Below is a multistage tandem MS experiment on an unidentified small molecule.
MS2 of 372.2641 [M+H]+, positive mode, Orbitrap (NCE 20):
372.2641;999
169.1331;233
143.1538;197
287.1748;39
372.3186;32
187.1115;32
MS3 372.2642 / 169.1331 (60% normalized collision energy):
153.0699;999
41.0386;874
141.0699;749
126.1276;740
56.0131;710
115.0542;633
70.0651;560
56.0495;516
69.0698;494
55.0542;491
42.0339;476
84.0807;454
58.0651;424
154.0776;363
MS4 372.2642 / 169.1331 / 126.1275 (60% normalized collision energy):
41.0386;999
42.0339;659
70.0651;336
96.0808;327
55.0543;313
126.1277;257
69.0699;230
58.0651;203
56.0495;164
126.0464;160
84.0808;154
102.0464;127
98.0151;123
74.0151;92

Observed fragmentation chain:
C22H34N3O2+, minus C13H17NO gives C9H17N2O+, minus CHNO gives C8H16N+
1. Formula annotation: C22H33N3O2
2. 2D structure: CC(CN1CCCCC1)NC(=O)NC1c2ccccc2CC12CCOCC2
